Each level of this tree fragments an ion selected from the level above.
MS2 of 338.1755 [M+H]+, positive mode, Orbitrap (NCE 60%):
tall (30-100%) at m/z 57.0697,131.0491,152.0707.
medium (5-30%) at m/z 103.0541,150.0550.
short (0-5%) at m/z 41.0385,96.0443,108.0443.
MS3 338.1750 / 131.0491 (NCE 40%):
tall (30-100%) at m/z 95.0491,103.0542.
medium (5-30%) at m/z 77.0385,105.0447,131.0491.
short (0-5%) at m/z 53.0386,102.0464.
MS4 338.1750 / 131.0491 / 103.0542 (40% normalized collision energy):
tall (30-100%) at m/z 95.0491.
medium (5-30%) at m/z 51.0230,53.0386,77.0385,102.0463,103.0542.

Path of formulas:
C21H24NO3+, minus C12H17NO2 gives C9H7O+, minus CO gives C8H7+
FORMULA: C21H23NO3
CLASS: Phenylpropanoids and polyketides > Cinnamic acids and derivatives > Cinnamic acid amides
SMILES: CC(C)(C)c1ccc(C=CC(=O)Nc2ccc3c(c2)OCCO3)cc1
NAME: 3-(4-tert-butylphenyl)-N-(2,3-dihydro-1,4-benzodioxin-6-yl)prop-2-enamide
